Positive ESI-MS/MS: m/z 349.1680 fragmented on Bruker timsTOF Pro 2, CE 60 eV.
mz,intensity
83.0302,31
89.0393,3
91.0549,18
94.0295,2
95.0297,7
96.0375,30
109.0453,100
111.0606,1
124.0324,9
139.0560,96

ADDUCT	[M+H]+
FORMULA	C17H21FN4O3
RDBE	9
GROUPS	amide; methoxy; tertiary amine; benzene ring; pyrrolidine; aryl fluoride
SMILES	n1c(C)noc1C1(NC(C)=O)CCN(Cc2cc(OC)ccc2F)C1
